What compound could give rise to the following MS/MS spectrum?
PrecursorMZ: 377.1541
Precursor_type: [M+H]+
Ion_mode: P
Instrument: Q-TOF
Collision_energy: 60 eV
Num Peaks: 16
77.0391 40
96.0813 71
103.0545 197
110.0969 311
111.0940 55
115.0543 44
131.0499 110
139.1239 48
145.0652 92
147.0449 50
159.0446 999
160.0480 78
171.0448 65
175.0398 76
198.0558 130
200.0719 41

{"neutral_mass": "376.1457", "precursor_ion": "C19H25N2O4S+", "formula": "C19H24N2O4S", "rdbe": "9", "smiles": "C1CCN(C2CCN(C(=O)c3oc4ccccc4c3CS(C)(=O)=O)C2)C1"}
